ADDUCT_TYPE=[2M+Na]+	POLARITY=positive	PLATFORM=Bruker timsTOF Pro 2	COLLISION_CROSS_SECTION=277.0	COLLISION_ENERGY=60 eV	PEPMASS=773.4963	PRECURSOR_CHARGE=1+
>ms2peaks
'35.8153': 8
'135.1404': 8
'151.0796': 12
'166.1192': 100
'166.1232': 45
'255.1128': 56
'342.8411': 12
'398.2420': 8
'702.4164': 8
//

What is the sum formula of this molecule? C21H33N3O3. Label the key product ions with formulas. 398.2420 C21H33N3NaO3+; 255.1128 C15H15N2O2+; 166.1232 C10H16NO+. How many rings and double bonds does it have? 7. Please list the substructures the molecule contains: alcohol; methoxy; aniline nitrogen; urea; benzene ring; piperidine. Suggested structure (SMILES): C(=O)(NC1CCN(c2ccccc2OC)CC1)N(C)CC1CCCCC1O.
